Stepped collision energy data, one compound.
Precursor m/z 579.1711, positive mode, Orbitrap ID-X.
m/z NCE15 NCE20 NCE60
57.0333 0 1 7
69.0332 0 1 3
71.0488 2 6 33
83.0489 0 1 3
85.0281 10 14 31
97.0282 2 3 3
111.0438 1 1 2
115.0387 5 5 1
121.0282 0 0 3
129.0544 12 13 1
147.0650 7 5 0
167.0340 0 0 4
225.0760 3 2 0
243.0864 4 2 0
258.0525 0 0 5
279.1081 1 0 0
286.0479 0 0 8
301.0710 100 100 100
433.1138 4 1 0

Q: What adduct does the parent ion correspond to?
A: [M+H]+
Q: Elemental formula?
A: C27H30O14
Q: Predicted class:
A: Phenylpropanoids and polyketides > Flavonoids > Flavonoid glycosides
Q: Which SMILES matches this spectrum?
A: COc1cc(O)c2c(=O)c(OC3OC(CO)C(O)C3OC3OC(C)C(O)C(O)C3O)c(-c3ccc(O)cc3)oc2c1
